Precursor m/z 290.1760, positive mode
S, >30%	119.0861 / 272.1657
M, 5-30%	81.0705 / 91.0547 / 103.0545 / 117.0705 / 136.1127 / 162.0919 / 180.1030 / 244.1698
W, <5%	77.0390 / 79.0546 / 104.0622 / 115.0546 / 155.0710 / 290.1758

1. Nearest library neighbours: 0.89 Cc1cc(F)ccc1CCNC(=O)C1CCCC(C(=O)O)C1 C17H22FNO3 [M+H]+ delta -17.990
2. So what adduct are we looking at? [M+H]+
3. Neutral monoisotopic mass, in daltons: 289.1678
4. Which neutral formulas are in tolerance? C17H23NO3 (+3.2 ppm), C15H20FN5 (-5.4 ppm), C10H20FN7O2 (+8.6 ppm); 12 CHNOPSFCl formulas within 10 ppm
5. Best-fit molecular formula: C17H23NO3
6. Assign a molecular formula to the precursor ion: C17H24NO3+
7. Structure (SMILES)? Cc1ccccc1CCNC(=O)C1CCCC(C(=O)O)C1
8. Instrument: Bruker timsTOF Pro 2
9. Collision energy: 20/40/60 eV combined
10. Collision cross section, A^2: 167.8
